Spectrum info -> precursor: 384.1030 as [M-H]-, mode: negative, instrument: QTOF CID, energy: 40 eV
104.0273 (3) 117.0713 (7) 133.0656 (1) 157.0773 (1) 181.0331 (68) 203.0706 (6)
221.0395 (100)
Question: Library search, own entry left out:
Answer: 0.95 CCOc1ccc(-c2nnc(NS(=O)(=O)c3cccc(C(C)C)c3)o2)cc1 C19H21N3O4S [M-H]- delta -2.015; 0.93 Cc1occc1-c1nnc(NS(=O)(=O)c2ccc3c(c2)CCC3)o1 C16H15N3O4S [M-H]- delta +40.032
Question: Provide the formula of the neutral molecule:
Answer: C19H19N3O4S
Question: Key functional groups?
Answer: sulfonamide, benzene ring
Question: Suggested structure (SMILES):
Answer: CCOc1ccc(-c2nnc(NS(=O)(=O)c3ccc4c(c3)CCC4)o2)cc1
